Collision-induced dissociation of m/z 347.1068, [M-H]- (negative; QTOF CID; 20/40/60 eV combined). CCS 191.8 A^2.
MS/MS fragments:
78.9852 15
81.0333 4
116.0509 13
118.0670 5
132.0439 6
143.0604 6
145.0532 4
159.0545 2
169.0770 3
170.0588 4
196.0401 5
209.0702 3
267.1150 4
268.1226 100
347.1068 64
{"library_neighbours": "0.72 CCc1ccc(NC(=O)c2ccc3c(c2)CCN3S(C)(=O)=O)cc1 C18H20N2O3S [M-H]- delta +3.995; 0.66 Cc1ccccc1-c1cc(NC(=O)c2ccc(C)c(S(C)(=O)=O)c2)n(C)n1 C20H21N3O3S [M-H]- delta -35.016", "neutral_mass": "348.1144", "candidate_formulas": "C17H20N2O4S (-0.9 ppm), C18H13FN6O (+1.7 ppm), C10H17FN8O3S (+3.6 ppm); 94 CHNOPSFCl formulas within 10 ppm", "formula": "C17H20N2O4S", "precursor_ion": "C17H19N2O4S-", "fragments": "268.1226 C16H16N2O2-; 145.0532 C9H7NO-; 143.0604 C9H7N2-; 132.0439 C8H6NO-; 118.0670 C8H8N-; 116.0509 C8H6N-; 81.0333 C5H5O-; 78.9852 CH3O2S-", "smiles": "c1cc(C(=O)NC(C)c2ccc(C)o2)cc2c1N(S(C)(=O)=O)CC2", "name": "1-methanesulfonyl-N-[1-(5-methylfuran-2-yl)ethyl]-2,3-dihydro-1H-indole-5-carboxamide"}
